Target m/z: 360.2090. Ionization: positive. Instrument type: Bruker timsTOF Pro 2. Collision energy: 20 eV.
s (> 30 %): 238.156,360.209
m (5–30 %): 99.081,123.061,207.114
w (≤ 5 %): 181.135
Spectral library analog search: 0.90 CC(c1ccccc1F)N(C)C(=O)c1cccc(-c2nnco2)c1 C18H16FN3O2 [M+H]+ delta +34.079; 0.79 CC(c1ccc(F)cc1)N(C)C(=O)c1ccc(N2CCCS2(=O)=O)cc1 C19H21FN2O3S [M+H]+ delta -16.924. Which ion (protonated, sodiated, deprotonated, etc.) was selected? [M+H]+. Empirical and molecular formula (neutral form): C20H26FN3O2. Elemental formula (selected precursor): C20H27FN3O2+. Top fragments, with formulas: 238.156 C12H20N3O2+, 123.061 C8H8F+, 99.081 C6H11O+. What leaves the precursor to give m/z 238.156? C8H7F. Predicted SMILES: Cc1c(C(=O)N(C)C(C)c2ccccc2F)cnn1CC1CCOCC1.
